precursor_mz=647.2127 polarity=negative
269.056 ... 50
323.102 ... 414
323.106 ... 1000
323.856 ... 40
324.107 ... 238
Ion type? [2M-H]-
Molecular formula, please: C18H16N2O4
Label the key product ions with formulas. 323.102 C18H15N2O4-; 269.056 C14H9N2O4-
Elucidated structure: O=C(Nc1ccc2oc(=O)[nH]c2c1)c1ccccc1OCC1CC1
MS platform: Bruker timsTOF Pro 2
Energy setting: 20 eV
CCS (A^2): 255.6
